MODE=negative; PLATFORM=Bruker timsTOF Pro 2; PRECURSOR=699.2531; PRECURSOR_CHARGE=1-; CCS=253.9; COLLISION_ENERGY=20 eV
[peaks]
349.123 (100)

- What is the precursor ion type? [2M-H]-
- exact_mass_neutral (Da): 350.1300
- Assigned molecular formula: C17H22N2O4S
- Peak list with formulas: 349.123 C17H21N2O4S-
